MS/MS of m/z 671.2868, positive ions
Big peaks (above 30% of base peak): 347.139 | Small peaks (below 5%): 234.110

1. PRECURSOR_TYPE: [2M+Na]+
2. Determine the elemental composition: C16H21FN2O4
3. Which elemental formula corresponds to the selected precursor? C32H42F2N4NaO8+
4. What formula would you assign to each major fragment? 234.110 C11H17NNaO3+
5. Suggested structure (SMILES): O=C(CC1OCCCO1)N1CCCC(Oc2ncccc2F)C1
6. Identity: 2-(1,3-dioxan-2-yl)-1-{3-[(3-fluoropyridin-2-yl)oxy]piperidin-1-yl}ethan-1-one
7. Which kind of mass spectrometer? Bruker timsTOF Pro 2
8. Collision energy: 20/40/60 eV combined
9. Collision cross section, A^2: 244.7
